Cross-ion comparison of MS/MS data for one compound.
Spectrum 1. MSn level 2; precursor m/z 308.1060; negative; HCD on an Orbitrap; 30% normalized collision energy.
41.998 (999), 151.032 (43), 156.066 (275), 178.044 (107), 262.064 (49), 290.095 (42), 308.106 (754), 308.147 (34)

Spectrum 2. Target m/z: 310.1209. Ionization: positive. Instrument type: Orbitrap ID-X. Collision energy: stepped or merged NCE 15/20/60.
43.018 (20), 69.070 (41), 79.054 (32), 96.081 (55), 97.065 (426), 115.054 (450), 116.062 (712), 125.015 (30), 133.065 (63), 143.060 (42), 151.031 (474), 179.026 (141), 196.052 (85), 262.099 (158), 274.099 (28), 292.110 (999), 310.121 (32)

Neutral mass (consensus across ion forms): 309.1133 from 308.1060 as [M-H]-; 309.1136 from 310.1209 as [M+H]+
Q: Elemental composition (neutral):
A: C16H20ClNO3
Q: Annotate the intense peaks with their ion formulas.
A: from the [M+H]+ precursor, 292.110 C16H19ClNO2+, 151.031 C9H8Cl+, 116.062 C9H8+, 115.054 C9H7+, 97.065 C6H9O+
Q: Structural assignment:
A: O=C(NCC1(O)CCOCC1)C1(c2ccc(Cl)cc2)CC1
